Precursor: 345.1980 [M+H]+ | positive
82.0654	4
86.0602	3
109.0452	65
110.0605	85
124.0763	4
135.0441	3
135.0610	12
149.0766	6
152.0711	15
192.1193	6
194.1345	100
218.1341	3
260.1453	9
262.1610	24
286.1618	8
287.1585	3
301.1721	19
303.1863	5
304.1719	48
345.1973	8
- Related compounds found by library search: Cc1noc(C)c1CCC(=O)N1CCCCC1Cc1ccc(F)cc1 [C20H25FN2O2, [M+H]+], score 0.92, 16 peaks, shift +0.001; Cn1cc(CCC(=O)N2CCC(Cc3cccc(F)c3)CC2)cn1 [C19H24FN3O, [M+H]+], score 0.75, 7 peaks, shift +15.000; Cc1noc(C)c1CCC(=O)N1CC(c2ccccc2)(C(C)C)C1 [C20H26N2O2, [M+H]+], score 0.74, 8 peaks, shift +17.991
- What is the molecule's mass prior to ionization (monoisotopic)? 344.1900
- Best-fit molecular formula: C20H25FN2O2
- Which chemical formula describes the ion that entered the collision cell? C20H26FN2O2+
- Annotated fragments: 301.1721 C18H22FN2O+; 194.1345 C12H17FN+; 192.1193 C12H15FN+; 152.0711 C8H10NO2+; 149.0766 C10H10F+; 135.0610 C9H8F+; 110.0605 C6H8NO+; 109.0452 C7H6F+
- Key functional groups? amide, benzene ring, piperidine, aryl fluoride
- Predicted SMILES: Cc1noc(C)c1CCC(=O)N1CCC(Cc2ccc(F)cc2)CC1
- Which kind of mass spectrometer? Bruker timsTOF Pro 2
- Energy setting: 40 eV
- CCS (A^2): 175.4
